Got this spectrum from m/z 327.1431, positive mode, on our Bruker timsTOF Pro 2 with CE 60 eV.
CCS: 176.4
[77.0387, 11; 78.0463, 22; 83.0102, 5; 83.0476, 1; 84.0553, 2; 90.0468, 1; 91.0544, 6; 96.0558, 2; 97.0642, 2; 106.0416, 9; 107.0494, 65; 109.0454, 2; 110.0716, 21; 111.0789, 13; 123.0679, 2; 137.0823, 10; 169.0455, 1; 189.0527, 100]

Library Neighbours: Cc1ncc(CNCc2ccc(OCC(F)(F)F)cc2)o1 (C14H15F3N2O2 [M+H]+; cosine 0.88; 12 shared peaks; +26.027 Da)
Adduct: [M+H]+
Candidate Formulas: C15H17F3N4O (+1.2 ppm), C13H22F3N2O2P (-3.9 ppm), C16H26Cl2F2 (-6.6 ppm); 50 CHNOPSFCl formulas within 10 ppm
Formula: C15H17F3N4O
Fragments: 189.0527 C9H8F3O+; 110.0716 C5H8N3+; 107.0494 C7H7O+
Diagnostic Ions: 107.0494 = hydroxybenzyl; 91.0544 = benzyl/tropylium; 77.0387 = phenyl
Groups: tertiary amine; benzene ring; trifluoromethyl
Smiles: Cc1nnc2n1CCN(Cc1ccc(OCC(F)(F)F)cc1)C2
